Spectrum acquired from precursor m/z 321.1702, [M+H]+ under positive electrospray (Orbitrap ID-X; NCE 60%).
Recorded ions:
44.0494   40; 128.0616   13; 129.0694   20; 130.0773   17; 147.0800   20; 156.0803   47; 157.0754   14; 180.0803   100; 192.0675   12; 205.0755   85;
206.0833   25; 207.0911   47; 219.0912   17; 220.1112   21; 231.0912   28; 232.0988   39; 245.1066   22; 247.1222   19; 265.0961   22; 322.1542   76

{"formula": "C19H20N4O", "smiles": "NC(=O)c1cccc2cn(-c3ccc(C4CCCNC4)cc3)nc12", "name": "Niraparib"}
